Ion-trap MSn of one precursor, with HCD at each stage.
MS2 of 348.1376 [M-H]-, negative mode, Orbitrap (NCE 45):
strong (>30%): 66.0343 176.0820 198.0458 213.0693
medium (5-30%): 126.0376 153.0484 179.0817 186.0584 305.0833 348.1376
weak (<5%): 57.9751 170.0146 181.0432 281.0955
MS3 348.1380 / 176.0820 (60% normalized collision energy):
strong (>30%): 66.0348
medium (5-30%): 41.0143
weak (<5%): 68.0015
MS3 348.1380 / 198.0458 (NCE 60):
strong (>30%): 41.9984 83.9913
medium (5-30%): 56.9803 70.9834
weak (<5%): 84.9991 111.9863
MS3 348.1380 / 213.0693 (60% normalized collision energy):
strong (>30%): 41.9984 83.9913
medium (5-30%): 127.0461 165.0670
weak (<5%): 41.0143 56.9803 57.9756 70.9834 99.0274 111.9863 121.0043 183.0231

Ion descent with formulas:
C17H22N3O3S-, minus C9H12NO gives C8H10N2O2S-
C17H22N3O3S-, minus C8H9NO gives C9H13N2O2S-
formula: C17H23N3O3S
smiles: COC(=O)c1nc(NC(=O)CCCn2cccc2)sc1CC(C)C
name: methyl 5-isobutyl-2-{[4-(1H-pyrrol-1-yl)butanoyl]amino}-1,3-thiazole-4-carboxylate
